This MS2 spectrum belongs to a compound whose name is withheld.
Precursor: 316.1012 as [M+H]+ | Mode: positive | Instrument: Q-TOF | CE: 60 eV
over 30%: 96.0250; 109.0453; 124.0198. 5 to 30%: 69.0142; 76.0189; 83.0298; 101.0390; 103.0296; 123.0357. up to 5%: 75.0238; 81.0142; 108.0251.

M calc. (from [M+H]+): 316.1012 - 1.0073 = 315.0939 Da
Taking C15H11F2N5O from the 46 candidates at 10 ppm (+2.4 ppm error, RDBE 12).
Peak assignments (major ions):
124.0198 C6H3FNO+, loss of C9H9FN4
123.0357 C6H4FN2+, loss of C9H8FN3O
109.0453 C7H6F+, loss of C8H6FN5O; fluorobenzyl
103.0296 C6H3N2+, loss of C9H9F2N3O
Conclusion: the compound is O=C(Nc1nnc(Cc2ccc(F)cc2)[nH]1)c1ccncc1F, formula C15H11F2N5O.
